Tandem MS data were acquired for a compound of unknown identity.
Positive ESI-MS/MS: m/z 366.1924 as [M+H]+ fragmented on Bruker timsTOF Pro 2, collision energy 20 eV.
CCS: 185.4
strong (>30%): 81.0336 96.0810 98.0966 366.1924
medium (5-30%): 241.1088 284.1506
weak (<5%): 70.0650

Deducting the [M+H]+ adduct from the precursor gives 366.1924 - 1.0073 = 365.1851 Da.
Candidates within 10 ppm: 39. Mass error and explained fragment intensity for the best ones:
C20H23N5O2 -0.1 ppm, 100%
C15H24ClN9 +2.2 ppm, 100%
C19H27NO6 +3.5 ppm, 100%
C18H22F3N5 +6.6 ppm, 100%
While C20H23N5O2 and C15H24ClN9 explain an equal share of the peaks, the assignment goes to C20H23N5O2 (-0.1 ppm, RDBE 12).
My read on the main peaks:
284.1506 C15H18N5O+, loss of C5H6O
241.1088 C13H13N4O+, loss of C7H11NO
98.0966 C6H12N+, loss of C14H12N4O2
96.0810 C6H10N+, loss of C14H14N4O2
81.0336 C5H5O+, loss of C15H19N5O
Formula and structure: C20H23N5O2; CN1CCC(N(Cc2ccco2)C(=O)c2cccc(-n3cccn3)n2)CC1
